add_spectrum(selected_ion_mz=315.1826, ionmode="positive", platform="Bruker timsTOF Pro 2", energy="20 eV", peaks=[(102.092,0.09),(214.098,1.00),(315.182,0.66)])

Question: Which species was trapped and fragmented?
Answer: [M+H]+
Question: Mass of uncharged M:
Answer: 314.1743
Question: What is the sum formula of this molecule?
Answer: C17H22N4O2
Question: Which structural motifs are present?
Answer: urea; benzene ring; morpholine; pyrazole
Question: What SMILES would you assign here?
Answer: Cc1ccc(-n2nc(NC(=O)N3CCOCC3C)cc2C)cc1
